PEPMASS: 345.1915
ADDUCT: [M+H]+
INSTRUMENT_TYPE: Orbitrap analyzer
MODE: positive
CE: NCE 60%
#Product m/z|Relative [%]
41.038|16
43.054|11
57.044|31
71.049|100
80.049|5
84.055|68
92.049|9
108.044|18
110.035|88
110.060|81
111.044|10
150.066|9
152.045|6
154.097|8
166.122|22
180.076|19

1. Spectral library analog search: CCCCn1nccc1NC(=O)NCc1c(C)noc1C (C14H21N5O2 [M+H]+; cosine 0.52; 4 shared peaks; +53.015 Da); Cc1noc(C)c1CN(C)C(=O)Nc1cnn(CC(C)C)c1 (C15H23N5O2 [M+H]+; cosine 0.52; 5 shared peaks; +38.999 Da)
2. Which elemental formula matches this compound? C18H24N4O3
3. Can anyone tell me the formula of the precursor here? C18H25N4O3+
4. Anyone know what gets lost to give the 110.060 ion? C12H17N3O2
5. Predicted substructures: urea, benzene ring, pyrazole
6. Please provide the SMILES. CCCCOc1ccc(NC(=O)Nc2cnn(C3CCOC3)c2)cc1
